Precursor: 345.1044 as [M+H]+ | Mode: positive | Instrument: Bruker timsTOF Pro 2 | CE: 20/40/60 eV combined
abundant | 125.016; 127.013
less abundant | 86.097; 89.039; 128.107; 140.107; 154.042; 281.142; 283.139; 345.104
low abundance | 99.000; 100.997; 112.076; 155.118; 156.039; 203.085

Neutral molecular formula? C15H21ClN2O3S. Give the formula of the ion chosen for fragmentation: C15H22ClN2O3S+. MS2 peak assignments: 203.085 C8H15N2O2S+; 140.107 C8H14NO+; 128.107 C7H14NO+; 125.016 C7H6Cl+; 112.076 C6H10NO+; 89.039 C7H5+; 86.097 C5H12N+. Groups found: amide; sulfonamide; benzene ring; piperidine; aryl chloride. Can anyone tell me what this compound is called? 1-(2-chlorophenyl)-N-[3-oxo-3-(piperidin-1-yl)propyl]methanesulfonamide. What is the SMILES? O=C(CCNS(=O)(=O)Cc1ccccc1Cl)N1CCCCC1.
